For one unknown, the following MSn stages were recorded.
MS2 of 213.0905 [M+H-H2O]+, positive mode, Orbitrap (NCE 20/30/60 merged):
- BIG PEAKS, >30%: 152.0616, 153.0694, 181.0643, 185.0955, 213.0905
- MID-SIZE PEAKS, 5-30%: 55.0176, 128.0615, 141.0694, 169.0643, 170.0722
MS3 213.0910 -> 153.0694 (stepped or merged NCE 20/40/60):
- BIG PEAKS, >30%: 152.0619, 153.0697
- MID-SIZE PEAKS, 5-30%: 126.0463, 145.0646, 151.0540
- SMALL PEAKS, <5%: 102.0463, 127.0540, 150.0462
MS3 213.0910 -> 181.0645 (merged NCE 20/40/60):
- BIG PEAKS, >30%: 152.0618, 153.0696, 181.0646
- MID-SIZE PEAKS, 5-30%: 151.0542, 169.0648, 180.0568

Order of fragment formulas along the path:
C14H13O2+ -(C2H4O2)-> C12H9+
C14H13O2+ -(CH4O)-> C13H9O+
Anyone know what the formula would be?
C14H14O3
What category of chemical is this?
Phenylpropanoids and polyketides / Kavalactones
Predicted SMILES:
COC1=CC(=O)OC(C=Cc2ccccc2)C1
Name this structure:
Kawain
Genus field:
Piper
